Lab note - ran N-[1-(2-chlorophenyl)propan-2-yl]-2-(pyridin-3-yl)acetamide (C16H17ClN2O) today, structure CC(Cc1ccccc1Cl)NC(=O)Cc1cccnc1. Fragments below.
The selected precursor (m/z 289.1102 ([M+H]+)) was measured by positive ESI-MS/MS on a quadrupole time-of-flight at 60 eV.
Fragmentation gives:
strong (>30%): 92.0497 93.0575
medium (5-30%): 120.0449 125.0154
weak (<5%): 65.0388 67.0417 78.0336
CCS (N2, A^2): 166.2
